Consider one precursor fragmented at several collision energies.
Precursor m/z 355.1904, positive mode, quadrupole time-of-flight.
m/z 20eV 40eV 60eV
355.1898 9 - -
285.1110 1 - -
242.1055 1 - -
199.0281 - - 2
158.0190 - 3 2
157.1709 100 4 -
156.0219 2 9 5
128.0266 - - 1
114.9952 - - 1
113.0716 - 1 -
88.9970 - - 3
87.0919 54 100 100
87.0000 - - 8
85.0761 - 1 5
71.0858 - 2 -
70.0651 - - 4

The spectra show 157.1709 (C9H21N2+) as the strongest signal at low energy, with 87.0919 (C4H11N2+) taking its place at high energy.
Which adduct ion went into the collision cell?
[M+H]+
Which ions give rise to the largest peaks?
157.1709 C9H21N2+; 87.0919 C4H11N2+
What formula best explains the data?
C17H27ClN4O2
What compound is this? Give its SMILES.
C1CN(C(=O)NCc2cnc(OC)c(Cl)c2)CCN1C(C)(C)CC
Name:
N-[(5-chloro-6-methoxypyridin-3-yl)methyl]-4-(2-methylbutan-2-yl)piperazine-1-carboxamide
